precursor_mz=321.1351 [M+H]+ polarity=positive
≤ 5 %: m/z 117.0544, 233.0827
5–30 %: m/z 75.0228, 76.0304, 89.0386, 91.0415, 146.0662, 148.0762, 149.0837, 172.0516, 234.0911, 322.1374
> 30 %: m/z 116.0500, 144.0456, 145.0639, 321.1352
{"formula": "C18H16N4O2", "fragments": "172.0516 C9H6N3O+; 145.0639 C10H9O+; 144.0456 C9H6NO+; 116.0500 C8H6N+; 89.0386 C7H5+", "smiles": "O=C(c1cccc(-n2ccnn2)c1)N1CCCc2cccc(O)c21", "instrument": "Bruker timsTOF Pro 2", "collision_energy": "20/40/60 eV combined", "ccs": "181.1"}
